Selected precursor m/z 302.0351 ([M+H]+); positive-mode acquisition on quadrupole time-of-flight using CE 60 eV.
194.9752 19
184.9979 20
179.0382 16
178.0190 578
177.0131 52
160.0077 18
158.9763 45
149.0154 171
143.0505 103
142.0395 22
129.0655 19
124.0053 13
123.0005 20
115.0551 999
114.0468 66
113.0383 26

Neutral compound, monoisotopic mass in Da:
301.0272
Formulas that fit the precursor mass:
C5H12F4N3O3PS (+1.7 ppm), C13H13Cl2NO3 (+1.9 ppm), C11H10Cl2FN5 (-6.3 ppm), C7H7F4N5O2S (+7.2 ppm); 58 CHNOPSFCl formulas within 10 ppm
Molecular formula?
C13H13Cl2NO3
Major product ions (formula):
158.9763 C7H5Cl2+, 149.0154 C9H6Cl+, 143.0505 C10H7O+, 115.0551 C9H7+, 114.0468 C9H6+
Assigned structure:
O=C(O)CCNC(=O)C1CC1c1ccc(Cl)cc1Cl
